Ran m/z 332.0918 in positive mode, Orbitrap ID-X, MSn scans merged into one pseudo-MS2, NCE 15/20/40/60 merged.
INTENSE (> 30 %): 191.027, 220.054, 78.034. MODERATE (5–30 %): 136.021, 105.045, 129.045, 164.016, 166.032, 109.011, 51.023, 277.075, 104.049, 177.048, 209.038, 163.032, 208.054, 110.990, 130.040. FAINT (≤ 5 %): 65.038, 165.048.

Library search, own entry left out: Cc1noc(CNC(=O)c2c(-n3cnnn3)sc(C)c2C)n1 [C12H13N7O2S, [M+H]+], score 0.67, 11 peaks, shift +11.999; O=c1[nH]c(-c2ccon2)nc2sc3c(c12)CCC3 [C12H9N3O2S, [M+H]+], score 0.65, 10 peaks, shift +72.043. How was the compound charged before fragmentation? [M+H]+. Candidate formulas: C12H14F5NO4 (+0.7 ppm), C13H13N7O2S (-1.9 ppm), C9H15F6NO5 (-2.8 ppm), C10H19F2N3O3S2 (+2.8 ppm), C12H18Cl2F3N3 (+4.6 ppm); 39 CHNOPSFCl formulas within 5 ppm. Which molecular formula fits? C13H13N7O2S. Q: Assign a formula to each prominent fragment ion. 220.054 C10H10N3OS+; 164.016 C8H6NOS+; 136.021 C7H6NS+. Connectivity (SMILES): Cc1noc(CNC(=O)c2c(-n3cnnn3)sc3c2CCC3)n1.
